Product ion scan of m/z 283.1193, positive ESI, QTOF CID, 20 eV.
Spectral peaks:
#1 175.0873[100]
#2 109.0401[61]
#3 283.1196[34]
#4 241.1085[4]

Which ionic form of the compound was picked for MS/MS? [M+H]+
Possible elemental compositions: C15H14N4O2 (+1.2 ppm), C15H22OS2 (+2.9 ppm), C14H18O6 (+6.0 ppm), C9H16F2N4O4 (-6.9 ppm), C8H19N4O5P (+9.6 ppm); 27 CHNOPSFCl formulas within 10 ppm
Top-ranked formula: C15H14N4O2
Substructure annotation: amide; benzene ring; pyrazole
Propose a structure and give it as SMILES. Cc1cc(C(=O)Nc2cccc(-c3ncc(C)o3)c2)[nH]n1
